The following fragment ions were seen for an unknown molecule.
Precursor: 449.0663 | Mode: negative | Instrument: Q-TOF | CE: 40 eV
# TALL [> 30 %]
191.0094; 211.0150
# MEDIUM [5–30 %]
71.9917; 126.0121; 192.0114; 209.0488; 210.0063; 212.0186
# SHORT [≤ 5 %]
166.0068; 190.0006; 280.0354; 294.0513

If [M-H]- is correct, the neutral compound is 449.0663 + 1.0073 = 450.0736 Da.
Accurate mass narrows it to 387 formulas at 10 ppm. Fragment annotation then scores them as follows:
C13H17ClF2N10S2 0.0 ppm, 100%
C14H15N10O4PS -0.1 ppm, 100%
C19H18N2O9S +0.6 ppm, 100%
C20H17ClF2N4O2S +1.5 ppm, 100%
C19H18N2O9S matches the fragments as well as C20H17ClF2N4O2S; still, the formula is C20H17ClF2N4O2S (+1.5 ppm, RDBE 13).
Candidate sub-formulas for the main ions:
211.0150 C9H5F2N2S-, loss of C11H11ClN2O2
209.0488 C10H10ClN2O-, loss of C10H6F2N2OS
166.0068 C8H5ClNO-, loss of C12H11F2N3OS
Which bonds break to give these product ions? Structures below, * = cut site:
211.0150 *Nc1nc(-c2cc(F)ccc2F)cs1
209.0488 *CN(C)CC(=O)Nc1ccccc1Cl
166.0068 *CC(=O)Nc1ccccc1Cl
Verdict: 2-({[(2-chlorophenyl)carbamoyl]methyl}(methyl)amino)-N-[4-(2,5-difluorophenyl)-1,3-thiazol-2-yl]acetamide, formula C20H17ClF2N4O2S, SMILES CN(CC(=O)Nc1nc(-c2cc(F)ccc2F)cs1)CC(=O)Nc1ccccc1Cl.
